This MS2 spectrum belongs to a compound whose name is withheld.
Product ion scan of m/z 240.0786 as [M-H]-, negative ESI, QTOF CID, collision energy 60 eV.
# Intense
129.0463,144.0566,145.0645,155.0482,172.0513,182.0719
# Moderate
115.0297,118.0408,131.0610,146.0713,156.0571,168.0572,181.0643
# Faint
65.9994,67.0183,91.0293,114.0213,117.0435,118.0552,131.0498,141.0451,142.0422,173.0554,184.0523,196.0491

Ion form [M-H]-; neutral M computed as 240.0786 + 1.0073 = 241.0859.
With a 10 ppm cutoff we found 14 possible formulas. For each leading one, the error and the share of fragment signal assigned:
C5H13ClFN7O +1.9 ppm, 84%
C13H11N3O2 +3.1 ppm, 97%
C11H16NO3P -3.7 ppm, 80%
C8H12ClN7 +6.7 ppm, 86%
C8H17FNO4P -8.5 ppm, 88%
The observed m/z 115.0297 matches C7H3N2-, which is contained in C13H11N3O2 and absent from C8H17FNO4P.
Formula C13H11N3O2 matches the most product ion signal (+3.1 ppm, 10 rings plus double bonds).
Working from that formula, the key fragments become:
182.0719 C11H8N3-, loss of C2H2O2
172.0513 C9H6N3O-, loss of C4H4O
156.0571 C9H6N3-, loss of C4H4O2
144.0566 C8H6N3-, loss of C5H4O2
131.0610 C8H7N2-, loss of C5H3NO2
129.0463 C8H5N2-, loss of C5H5NO2
115.0297 C7H3N2-, loss of C6H7NO2
Structure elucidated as c1ccc(C(=O)Nc2ccc3[nH]c(C)nc3c2)o1; its formula is C13H11N3O2.
